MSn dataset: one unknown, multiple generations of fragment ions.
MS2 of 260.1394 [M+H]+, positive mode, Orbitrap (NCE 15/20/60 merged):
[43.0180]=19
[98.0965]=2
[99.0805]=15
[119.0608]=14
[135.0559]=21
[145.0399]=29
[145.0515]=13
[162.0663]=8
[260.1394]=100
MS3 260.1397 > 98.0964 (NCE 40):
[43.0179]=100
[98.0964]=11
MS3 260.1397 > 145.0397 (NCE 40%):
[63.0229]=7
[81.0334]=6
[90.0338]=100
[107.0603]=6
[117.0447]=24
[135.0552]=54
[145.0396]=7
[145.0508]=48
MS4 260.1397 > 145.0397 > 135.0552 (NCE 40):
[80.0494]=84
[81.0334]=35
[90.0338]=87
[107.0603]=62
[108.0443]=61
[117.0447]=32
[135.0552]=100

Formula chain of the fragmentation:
C14H18N3O2+ -(C8H6N2O2)-> C6H12N+
C14H18N3O2+ -(C6H13NO)-> C8H5N2O+
Formula: C14H17N3O2
Smiles: CC1OCCC1(C)NC(=O)c1cccc2[nH]ncc12
